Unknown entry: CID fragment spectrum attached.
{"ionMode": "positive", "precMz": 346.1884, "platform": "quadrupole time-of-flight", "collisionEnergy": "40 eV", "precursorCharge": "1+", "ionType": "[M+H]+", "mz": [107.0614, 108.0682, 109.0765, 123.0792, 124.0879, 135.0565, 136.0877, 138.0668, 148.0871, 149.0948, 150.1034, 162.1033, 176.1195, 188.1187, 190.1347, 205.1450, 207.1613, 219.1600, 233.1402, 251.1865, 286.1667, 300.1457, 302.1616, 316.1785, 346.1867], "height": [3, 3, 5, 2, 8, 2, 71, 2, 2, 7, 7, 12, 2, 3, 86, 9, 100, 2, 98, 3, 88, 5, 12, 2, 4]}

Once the [M+H]+ adduct is accounted for, M = 346.1884 - 1.0073 = 345.1811 Da.
Within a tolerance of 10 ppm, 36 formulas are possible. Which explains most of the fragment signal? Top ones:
C15H28N3O4P -1.8 ppm, 99%
C17H23N5O3 +3.0 ppm, 100%
C11H24N9O2P +6.0 ppm, 100%
C12H21F2N9O -7.5 ppm, 97%
Fragment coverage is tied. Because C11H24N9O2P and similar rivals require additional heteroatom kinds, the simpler C17H23N5O3 is chosen (+3.0 ppm; RDBE 9).
What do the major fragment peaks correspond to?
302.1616 C15H20N5O2+, loss of C2H4O
286.1667 C15H20N5O+, loss of C2H4O2
233.1402 C12H17N4O+, loss of C5H7NO2
207.1613 C11H19N4+, loss of C6H5NO3
190.1347 C11H16N3+, loss of C6H8N2O3
162.1033 C9H12N3+, loss of C8H12N2O3
136.0877 C7H10N3+, loss of C10H14N2O3
Bond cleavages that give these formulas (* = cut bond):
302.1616 *c1nocc1C(=O)NC1CCN(c2cc(C)nc(C)n2)CC1
233.1402 *C(=O)NC1CCN(c2cc(C)nc(C)n2)CC1
207.1613 *NC1CCN(c2cc(C)nc(C)n2)CC1
190.1347 *C1CCN(c2cc(C)nc(C)n2)CC1
Pretty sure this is COCc1nocc1C(=O)NC1CCN(c2cc(C)nc(C)n2)CC1 - formula checks out as C17H23N5O3.
